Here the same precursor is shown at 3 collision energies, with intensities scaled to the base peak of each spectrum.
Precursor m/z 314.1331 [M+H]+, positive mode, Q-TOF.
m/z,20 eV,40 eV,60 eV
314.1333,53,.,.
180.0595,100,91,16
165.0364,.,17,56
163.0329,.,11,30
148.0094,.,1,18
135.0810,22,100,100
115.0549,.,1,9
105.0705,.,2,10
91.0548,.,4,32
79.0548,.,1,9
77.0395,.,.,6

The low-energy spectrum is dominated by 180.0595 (C8H10N3S+), the high-energy spectrum by 135.0810 (C9H11O+).
1. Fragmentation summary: 180.0595 C8H10N3S+; 163.0329 C8H7N2S+; 148.0094 C7H4N2S+; 135.0810 C9H11O+; 105.0705 C8H9+; 91.0548 C7H7+
2. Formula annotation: C17H19N3OS
3. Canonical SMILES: CCc1cc2c(NCc3cc(C)c(O)c(C)c3)ncnc2s1
